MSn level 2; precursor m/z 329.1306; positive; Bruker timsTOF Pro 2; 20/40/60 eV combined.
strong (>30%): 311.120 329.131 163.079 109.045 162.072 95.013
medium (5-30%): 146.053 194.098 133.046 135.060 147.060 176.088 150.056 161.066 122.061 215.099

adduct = [M+H]+
formula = C18H17FN2O3
name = 5-(4-fluorophenyl)-1-{[5-(furan-2-yl)-1,2-oxazol-3-yl]methyl}pyrrolidin-3-ol
smiles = OC1CC(c2ccc(F)cc2)N(Cc2cc(-c3ccco3)on2)C1
